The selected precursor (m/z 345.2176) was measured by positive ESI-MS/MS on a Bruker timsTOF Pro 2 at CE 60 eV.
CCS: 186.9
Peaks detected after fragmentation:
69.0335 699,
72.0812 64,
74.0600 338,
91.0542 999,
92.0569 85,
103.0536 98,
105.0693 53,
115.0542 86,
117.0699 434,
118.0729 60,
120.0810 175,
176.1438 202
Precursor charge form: [M+H]+. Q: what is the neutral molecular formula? C20H28N2O3. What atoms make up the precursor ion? C20H29N2O3+. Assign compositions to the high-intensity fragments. 117.0699 C9H9+, 91.0542 C7H7+, 69.0335 C4H5O+. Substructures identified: amide; alcohol; benzene ring; pyrrolidine. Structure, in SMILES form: c1ccccc1C1CN(C(=O)C(NC(=O)C2CC2)C(C)O)CC1(C)C.
